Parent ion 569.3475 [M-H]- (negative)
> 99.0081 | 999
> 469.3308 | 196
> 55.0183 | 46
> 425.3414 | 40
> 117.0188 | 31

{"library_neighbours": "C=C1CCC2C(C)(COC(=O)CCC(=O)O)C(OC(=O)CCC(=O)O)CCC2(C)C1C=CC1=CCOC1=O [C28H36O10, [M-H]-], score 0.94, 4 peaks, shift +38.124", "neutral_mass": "570.3557", "formula": "C34H50O7", "fragments": "469.3308 C30H45O4-; 99.0081 C4H3O3-; 55.0183 C3H3O-", "rdbe": "10", "smiles": "C(CC(=O)OC1CCC2(C)C(CCC3(C)C2C(=O)C=C2C4CC(C)(C(=O)O)CCC4(C)CCC23C)C1(C)C)C(=O)O", "name": "carbenoxolone", "instrument": "Orbitrap ID-X", "collision_energy": "NCE 45%"}
